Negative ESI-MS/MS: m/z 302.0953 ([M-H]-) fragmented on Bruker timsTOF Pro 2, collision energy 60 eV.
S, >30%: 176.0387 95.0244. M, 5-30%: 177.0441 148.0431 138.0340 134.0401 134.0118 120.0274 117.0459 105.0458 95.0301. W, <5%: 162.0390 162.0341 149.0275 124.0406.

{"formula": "C15H14FN3O3", "fragments": "176.0387 C9H5FN2O-, 134.0118 C6H2N2O2-, 105.0458 C6H5N2-, 95.0301 C6H4F-, 95.0244 C4H3N2O-", "smiles": "NC(=O)C1CCC1C(=O)Nc1cc(-c2cccc(F)c2)on1"}
